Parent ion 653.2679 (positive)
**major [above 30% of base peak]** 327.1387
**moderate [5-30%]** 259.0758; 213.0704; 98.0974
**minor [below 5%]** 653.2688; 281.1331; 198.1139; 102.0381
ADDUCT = [2M+H]+
FORMULA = C15H22N2O4S
FRAGMENTS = 98.0974 C6H12N+
SMILES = O=C(NC1(C(=O)O)CCSC1)C1CC(=O)N(C2CCCC2)C1
INSTRUMENT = Bruker timsTOF Pro 2
COLLISION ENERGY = stepped 20/40/60 eV
CCS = 249.3
